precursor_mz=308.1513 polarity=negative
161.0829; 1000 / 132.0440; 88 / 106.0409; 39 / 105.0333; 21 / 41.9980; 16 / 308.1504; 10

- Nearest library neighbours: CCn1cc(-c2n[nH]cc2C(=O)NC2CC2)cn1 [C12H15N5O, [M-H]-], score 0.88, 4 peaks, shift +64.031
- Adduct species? [M-H]-
- Enter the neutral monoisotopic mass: 309.1590
- Formulas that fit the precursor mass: C9H20F5N5O (-0.7 ppm), C9H23N7O3S (+0.9 ppm), C17H19N5O (-1.2 ppm); 11 CHNOPSFCl formulas within 5 ppm
- What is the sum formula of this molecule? C17H19N5O
- Which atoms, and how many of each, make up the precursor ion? C17H18N5O-
- Assigned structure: CCc1nc2c(NC(=O)NCCc3ccccc3)cccn2n1
- Name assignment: 3-{2-ETHYL-[1,2,4]TRIAZOLO[1,5-A]PYRIDIN-8-YL}-1-(2-PHENYLETHYL)UREA
- Instrument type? Orbitrap ID-X, MSn scans merged into one pseudo-MS2
- CE: NCE 20/30/40/60 merged
